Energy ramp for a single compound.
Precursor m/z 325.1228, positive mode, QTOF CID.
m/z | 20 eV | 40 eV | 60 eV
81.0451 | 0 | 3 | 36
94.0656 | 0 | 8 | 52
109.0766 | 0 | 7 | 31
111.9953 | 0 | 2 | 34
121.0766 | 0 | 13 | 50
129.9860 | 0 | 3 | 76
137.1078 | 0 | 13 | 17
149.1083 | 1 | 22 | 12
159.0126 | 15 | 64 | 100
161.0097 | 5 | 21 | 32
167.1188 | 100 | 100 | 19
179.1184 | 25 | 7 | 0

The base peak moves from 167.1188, C9H15N2O+, at the lowest energy to 159.0126, C6H5ClFN2+, at the highest.
- Adduct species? [M+H]+
- From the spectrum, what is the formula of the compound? C15H18ClFN4O
- Structure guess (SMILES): CCn1cc(C2OCCC2CNc2ncc(Cl)cc2F)cn1
